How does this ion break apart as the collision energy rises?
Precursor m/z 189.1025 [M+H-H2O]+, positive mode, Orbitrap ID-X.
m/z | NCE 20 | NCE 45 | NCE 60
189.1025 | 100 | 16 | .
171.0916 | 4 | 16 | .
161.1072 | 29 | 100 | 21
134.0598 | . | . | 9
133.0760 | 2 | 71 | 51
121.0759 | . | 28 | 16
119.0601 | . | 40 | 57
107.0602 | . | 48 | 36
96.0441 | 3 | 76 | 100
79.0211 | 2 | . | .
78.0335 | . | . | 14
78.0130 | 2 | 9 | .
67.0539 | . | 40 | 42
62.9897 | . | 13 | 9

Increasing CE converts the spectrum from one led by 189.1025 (C11H13N2O+) to one led by 96.0441 (C5H6NO+).
Fragments: 171.0916 C11H11N2+; 161.1072 C10H13N2+; 133.0760 C8H9N2+; 121.0759 C7H9N2+; 119.0601 C7H7N2+; 107.0602 C6H7N2+; 96.0441 C5H6NO+; 78.0335 C5H4N+
Formula: C11H14N2O2
Smiles: O=C(O)C1CCCN(c2ccccn2)C1
